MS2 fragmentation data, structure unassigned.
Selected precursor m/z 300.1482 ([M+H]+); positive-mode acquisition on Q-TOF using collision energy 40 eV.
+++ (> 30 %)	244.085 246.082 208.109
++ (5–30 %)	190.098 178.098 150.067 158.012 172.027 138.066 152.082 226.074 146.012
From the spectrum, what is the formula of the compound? C14H22ClN3O2
Report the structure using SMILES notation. CC(C)(C)n1ncc(N2CCCC(CO)C2)c(Cl)c1=O
Compound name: 2-tert-butyl-4-chloro-5-[3-(hydroxymethyl)piperidin-1-yl]-2,3-dihydropyridazin-3-one
